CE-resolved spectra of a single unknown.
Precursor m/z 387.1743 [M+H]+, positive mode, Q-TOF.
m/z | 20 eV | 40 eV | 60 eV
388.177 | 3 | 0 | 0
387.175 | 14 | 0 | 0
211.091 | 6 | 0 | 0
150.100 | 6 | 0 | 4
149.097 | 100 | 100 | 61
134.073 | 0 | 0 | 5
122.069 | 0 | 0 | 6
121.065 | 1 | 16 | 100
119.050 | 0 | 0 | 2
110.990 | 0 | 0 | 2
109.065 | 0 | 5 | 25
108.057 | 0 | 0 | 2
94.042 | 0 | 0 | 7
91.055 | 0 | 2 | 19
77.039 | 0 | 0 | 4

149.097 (C10H13O+) is most intense at low collision energy but is overtaken by 121.065 (C8H9O+) at high collision energy.
Can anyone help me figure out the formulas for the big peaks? 149.097 C10H13O+, 121.065 C8H9O+, 109.065 C7H9O+, 91.055 C7H7+. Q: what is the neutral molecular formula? C21H26N2O3S. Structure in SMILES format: COc1ccc(C(C)(C)C(=O)N2CCC(NC(=O)c3ccsc3)CC2)cc1.
